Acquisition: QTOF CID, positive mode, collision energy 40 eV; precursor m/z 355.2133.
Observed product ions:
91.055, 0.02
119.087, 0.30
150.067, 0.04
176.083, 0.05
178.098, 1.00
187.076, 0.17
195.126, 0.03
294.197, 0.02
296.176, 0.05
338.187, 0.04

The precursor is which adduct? [M+H]+. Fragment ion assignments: 338.187 C20H24N3O2+, 296.176 C18H22N3O+, 195.126 C9H15N4O+, 178.098 C9H12N3O+, 176.083 C9H10N3O+, 150.067 C7H8N3O+, 119.087 C9H11+. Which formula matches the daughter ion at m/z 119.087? C9H11+. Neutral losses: H3N (ammonia) to 338.187. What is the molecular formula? C20H26N4O2. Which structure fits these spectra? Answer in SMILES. Cc1ccccc1C(C)CC(=O)N1CCC(c2nc(C(N)=O)c[nH]2)CC1.
